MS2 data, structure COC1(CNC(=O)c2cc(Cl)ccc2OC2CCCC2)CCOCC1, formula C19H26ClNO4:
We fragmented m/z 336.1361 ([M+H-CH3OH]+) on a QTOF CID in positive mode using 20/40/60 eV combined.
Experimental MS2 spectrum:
96.0811 27; 97.0650 90; 114.0918 42;
154.9898 98; 268.0738 79; 336.1373 100
